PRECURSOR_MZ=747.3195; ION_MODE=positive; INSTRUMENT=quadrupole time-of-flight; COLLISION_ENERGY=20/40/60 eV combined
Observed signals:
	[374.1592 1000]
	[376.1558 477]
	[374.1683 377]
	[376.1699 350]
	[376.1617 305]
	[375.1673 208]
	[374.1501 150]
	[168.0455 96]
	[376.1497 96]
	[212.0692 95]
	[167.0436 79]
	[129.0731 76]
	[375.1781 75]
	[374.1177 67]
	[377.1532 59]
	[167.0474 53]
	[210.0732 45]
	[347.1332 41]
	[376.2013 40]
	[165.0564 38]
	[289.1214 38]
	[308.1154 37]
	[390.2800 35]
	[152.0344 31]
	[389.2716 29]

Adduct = [2M+H]+
Formula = C20H24ClN3O2
Smiles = O=C(NC1CC(Cn2ccnc2)CC1O)C1(c2ccccc2Cl)CCC1
